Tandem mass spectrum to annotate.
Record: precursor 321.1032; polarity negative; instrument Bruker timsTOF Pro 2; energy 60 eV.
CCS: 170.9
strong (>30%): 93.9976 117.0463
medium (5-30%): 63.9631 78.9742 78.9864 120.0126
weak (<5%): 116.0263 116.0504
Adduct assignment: [M-H]-
Mass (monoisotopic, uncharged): 322.1100
What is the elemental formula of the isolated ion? C14H17N4O3S-
Which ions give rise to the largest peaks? 120.0126 C3H6NO2S-; 117.0463 C7H5N2-; 93.9976 CH4NO2S-; 78.9864 CH3O2S-; 78.9742 HNO2S-; 63.9631 O2S-
How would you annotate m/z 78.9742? HNO2S-
What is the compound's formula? C14H18N4O3S
Structure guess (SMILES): CS(=O)(=O)N1CCCN(C(=O)c2n[nH]c3ccccc23)CC1
Exam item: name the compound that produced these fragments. 3-(4-methanesulfonyl-1,4-diazepane-1-carbonyl)-1H-indazole
